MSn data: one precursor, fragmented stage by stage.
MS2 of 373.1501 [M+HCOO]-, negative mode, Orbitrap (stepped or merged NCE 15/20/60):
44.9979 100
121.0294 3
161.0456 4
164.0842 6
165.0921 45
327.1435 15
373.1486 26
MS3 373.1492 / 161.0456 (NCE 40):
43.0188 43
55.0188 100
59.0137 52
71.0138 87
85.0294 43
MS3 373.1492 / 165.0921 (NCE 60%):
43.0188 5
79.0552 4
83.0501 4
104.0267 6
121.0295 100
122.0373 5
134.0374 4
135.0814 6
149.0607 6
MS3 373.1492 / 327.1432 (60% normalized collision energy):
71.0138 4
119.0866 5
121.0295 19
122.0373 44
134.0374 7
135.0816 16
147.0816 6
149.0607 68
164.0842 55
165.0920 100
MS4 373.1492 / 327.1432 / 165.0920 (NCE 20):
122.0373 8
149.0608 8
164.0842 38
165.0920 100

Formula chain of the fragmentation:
C17H25O9-, minus C11H16O4 gives C6H9O5-
C17H25O9-, minus C7H12O7 gives C10H13O2-
C17H25O9-, minus CH2O2 gives C16H23O7-, minus C6H10O5 gives C10H13O2-
{"formula": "C16H24O7", "class": "Terpene glycosides", "smiles": "CC(C)c1ccc(CO)cc1OC1OC(CO)C(O)C(O)C1O"}
